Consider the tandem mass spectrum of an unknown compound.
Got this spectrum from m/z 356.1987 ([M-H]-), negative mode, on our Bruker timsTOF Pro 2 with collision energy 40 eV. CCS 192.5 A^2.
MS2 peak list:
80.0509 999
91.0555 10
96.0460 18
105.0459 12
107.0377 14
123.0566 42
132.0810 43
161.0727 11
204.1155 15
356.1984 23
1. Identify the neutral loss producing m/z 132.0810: C11H16N2O3
2. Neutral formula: C20H27N3O3
3. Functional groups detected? amide; alcohol; tertiary amine; benzene ring; morpholine
4. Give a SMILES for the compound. Cc1cc(C(=O)NCC2(CO)COCC(C)N2Cc2ccccc2)c[nH]1
